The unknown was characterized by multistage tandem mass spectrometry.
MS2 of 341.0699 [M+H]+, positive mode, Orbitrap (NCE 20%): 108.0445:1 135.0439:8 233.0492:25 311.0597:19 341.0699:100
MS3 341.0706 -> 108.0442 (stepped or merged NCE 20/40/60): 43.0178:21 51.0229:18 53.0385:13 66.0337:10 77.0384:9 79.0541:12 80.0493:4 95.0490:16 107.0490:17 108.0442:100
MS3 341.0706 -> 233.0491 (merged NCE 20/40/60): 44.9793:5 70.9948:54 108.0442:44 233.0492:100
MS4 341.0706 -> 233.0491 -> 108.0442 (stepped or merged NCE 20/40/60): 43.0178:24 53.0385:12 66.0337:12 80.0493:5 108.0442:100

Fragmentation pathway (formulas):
C16H13N4O3S+ -(C6H4O2)-> C10H9N4OS+
Question: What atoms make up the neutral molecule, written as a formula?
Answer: C16H12N4O3S
Question: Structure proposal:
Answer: O1c2ccccc2OCC1c1nn2c(-c3ccoc3C)nnc2s1
